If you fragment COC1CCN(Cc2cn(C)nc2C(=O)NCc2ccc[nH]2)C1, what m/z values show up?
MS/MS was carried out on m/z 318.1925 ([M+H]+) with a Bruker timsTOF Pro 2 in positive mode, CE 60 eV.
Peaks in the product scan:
80.050 17
83.061 6
93.045 5
94.029 4
95.061 27
110.072 37
116.050 4
123.056 7
132.045 5
134.060 4
138.067 100
143.061 5
144.058 4
171.056 5
171.079 4
173.059 6
CCS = 177.3
